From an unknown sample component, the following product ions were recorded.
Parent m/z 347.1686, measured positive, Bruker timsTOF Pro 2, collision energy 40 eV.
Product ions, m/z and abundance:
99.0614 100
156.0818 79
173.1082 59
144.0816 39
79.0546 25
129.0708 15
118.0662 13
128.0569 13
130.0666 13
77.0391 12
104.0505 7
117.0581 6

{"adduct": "[M+H]+", "formula": "C18H20F2N4O", "smiles": "c1cccc(-n2nnc3c2CCN(C(=O)C2CCCC(F)(F)C2)C3)c1", "name": "5-(3,3-difluorocyclohexanecarbonyl)-1-phenyl-1H,4H,5H,6H,7H-[1,2,3]triazolo[4,5-c]pyridine"}
